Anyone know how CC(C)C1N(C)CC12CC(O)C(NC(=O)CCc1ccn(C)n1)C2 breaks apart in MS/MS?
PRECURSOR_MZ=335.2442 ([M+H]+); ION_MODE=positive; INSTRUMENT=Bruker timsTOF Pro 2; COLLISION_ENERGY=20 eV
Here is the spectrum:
86.097|0.029
95.061|0.025
109.076|0.025
133.102|0.037
137.071|1.000
154.098|0.151
164.144|0.204
182.154|0.032
274.192|0.040
292.203|0.258
304.202|0.041
317.234|0.037
335.245|0.545
